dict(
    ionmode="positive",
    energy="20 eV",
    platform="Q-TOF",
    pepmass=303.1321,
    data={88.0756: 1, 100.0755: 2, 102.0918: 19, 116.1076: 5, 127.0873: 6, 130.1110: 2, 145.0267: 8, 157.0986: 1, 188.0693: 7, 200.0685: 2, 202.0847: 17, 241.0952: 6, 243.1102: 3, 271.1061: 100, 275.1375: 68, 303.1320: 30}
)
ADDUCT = [M+H]+
FORMULA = C14H17F3N2O2
SMILES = c1(F)cc(CN2CCN(CCOC)C(=O)C2)c(F)cc1F
